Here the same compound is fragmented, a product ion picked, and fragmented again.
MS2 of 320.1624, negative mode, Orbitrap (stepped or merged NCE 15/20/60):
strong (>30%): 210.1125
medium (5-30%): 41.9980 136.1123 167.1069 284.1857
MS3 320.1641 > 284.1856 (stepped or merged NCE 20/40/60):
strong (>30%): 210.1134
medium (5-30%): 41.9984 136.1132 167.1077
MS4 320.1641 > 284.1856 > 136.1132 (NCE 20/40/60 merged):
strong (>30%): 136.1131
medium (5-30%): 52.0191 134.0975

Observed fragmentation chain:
C15H27ClNO4- -(ClH)-> C15H26NO4- -(C6H12O4)-> C9H14N-
{"adduct": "[M+Cl]-", "formula": "C15H27NO4", "smiles": "CC(C)(C)OC(=O)NC(CCC1CCCCC1)C(=O)O", "name": "N-Boc-(R)-2-amino-4-cyclohexylbutanoic acid"}
